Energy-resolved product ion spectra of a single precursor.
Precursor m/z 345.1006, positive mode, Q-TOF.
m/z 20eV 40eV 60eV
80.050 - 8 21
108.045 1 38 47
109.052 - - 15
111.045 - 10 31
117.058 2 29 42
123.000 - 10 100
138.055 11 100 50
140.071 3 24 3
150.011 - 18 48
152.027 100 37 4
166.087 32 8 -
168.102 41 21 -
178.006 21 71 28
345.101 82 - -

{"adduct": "[M+H]+", "fragments": "178.006 C9H5ClNO+; 168.102 C9H14NO2+; 166.087 C9H12NO2+; 152.027 C8H7ClN+; 150.011 C8H5ClN+; 140.071 C7H10NO2+; 138.055 C7H8NO2+; 117.058 C8H7N+", "formula": "C18H17ClN2O3", "smiles": "CCOc1ccc(NC(=O)c2cc3ccc(Cl)cc3[nH]2)cc1OC"}
